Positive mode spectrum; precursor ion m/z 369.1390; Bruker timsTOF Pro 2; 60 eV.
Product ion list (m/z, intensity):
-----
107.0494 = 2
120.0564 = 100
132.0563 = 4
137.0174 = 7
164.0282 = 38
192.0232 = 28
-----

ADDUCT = [M+H]+
NEUTRAL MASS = 368.1307
PRECURSOR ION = C19H21N4O2S+
FRAGMENTS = 192.0232 C8H6N3OS+, 164.0282 C7H6N3S+, 137.0174 C6H5N2S+
FORMULA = C19H20N4O2S
SMILES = Cn1cc(-c2nc(C(=O)N3CCC(c4ccc(O)cc4)CC3)cs2)cn1
